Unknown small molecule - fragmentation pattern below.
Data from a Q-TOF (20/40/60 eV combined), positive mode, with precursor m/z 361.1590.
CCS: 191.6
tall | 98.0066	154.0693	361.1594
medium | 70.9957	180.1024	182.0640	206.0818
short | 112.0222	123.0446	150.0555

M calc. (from [M+H]+): 361.1590 - 1.0073 = 360.1517 Da
Exam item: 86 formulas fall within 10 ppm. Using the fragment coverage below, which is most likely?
C16H25FN2O4S -0.5 ppm, 100%
C12H24N8OS2 +0.8 ppm, 84%
C19H24N2O3S +2.7 ppm, 100%
C9H22F2N8O3S +3.8 ppm, 88%
Equal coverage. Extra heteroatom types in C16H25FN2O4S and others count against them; C19H24N2O3S stands (+2.7 ppm, RDBE 9).
How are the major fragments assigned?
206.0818 C11H12NO3+, loss of C8H13NS
182.0640 C9H12NOS+, loss of C10H13NO2
180.1024 C10H14NO2+, loss of C9H11NOS
154.0693 C8H12NS+, loss of C11H13NO3
150.0555 C8H8NO2+, loss of C11H17NOS
98.0066 C4H4NS+, loss of C15H21NO3
Fragmentation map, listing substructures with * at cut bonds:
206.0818 *C(=O)N1CC(C)Oc2ccc(OC)cc21
182.0640 *C(=O)Cc1csc(C(C)(C)C)n1
180.1024 *N1CC(C)Oc2ccc(OC)cc21
154.0693 *Cc1csc(C(C)(C)C)n1
Solution: 2-(2-tert-butyl-1,3-thiazol-4-yl)-1-(6-methoxy-2-methyl-3,4-dihydro-2H-1,4-benzoxazin-4-yl)ethan-1-one (C19H24N2O3S), SMILES COc1ccc2c(c1)N(C(=O)Cc1csc(C(C)(C)C)n1)CC(C)O2.
